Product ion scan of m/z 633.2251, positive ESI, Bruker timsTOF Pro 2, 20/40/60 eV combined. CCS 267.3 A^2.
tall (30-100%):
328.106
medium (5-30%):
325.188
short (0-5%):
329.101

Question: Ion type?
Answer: [2M+Na]+
Question: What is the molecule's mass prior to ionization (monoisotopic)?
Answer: 305.1176
Question: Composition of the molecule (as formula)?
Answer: C15H16FN3O3
